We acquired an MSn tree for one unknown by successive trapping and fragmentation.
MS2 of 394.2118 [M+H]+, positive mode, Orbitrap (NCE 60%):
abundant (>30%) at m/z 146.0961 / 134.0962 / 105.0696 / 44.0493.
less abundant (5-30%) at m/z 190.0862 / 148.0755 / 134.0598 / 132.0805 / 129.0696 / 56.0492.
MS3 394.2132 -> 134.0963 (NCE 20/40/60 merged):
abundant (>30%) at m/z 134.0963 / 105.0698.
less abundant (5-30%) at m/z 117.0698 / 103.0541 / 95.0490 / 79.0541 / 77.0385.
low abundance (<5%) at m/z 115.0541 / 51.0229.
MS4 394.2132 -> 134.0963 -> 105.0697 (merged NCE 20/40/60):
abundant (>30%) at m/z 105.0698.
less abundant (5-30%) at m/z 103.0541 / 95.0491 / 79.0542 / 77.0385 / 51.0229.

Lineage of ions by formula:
C23H28N3O3+ -(C14H16N2O3)-> C9H12N+ -(CH3N)-> C8H9+
What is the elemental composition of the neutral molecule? C23H27N3O3. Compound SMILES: O=C1NCCCN(CCC(=O)N2CCOc3ccccc32)C1Cc1ccccc1.
